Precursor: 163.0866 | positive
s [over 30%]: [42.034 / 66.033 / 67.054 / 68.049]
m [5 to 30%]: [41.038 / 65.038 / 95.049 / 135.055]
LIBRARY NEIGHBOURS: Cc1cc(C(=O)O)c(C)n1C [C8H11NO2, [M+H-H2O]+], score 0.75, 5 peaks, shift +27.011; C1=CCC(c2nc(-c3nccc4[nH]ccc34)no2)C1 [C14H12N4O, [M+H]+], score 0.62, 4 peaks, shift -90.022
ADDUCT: [M+H-H2O]+
FORMULA: C9H12N2O2
FRAGMENTS: 135.055 C7H7N2O+; 41.038 C3H5+
SMILES: Cn1nc(C(=O)O)c2c1CCCC2
NAME: 1-METHYL-4,5,6,7-TETRAHYDRO-1H-INDAZOLE-3-CARBOXYLIC ACID
INSTRUMENT: Orbitrap ID-X
COLLISION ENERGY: NCE 60
